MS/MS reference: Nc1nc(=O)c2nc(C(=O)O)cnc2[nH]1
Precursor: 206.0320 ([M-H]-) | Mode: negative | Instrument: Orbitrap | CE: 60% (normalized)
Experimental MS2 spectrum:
{"mz": [41.014,41.998,65.014,65.998,92.025,119.036,120.020,162.042],
 "intensity": [21,13,17,27,33,100,9,24]}
